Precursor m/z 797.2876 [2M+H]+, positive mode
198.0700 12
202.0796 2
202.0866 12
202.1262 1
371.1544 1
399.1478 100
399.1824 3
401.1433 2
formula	C22H23ClN2O3
fragments	399.1478 C22H24ClN2O3+, 202.0866 C12H12NO2+
smiles	O=C1Cc2cc(CCCC(=O)N3CCC(Oc4cccc(Cl)c4)C3)ccc2N1
instrument	Bruker timsTOF Pro 2
collision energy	40 eV
ccs	266.2
